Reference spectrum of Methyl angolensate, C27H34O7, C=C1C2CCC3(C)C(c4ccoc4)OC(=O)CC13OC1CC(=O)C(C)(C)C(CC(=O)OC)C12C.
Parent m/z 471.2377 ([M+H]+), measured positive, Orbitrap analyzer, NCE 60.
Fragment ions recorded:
strong (>30%): 67.054 81.033 95.049 95.085 105.070
